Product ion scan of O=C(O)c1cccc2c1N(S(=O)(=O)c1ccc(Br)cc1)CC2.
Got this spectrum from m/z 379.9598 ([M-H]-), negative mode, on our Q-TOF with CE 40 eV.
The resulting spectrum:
78.919, 48 "Br-"
118.066, 23 "C8H8N-"
154.950, 59 "C6H4Br-"
170.946, 9
192.082, 6
218.911, 100 "C6H4BrO2S-"
234.906, 33
335.969, 15 "C14H11BrNO2S-"
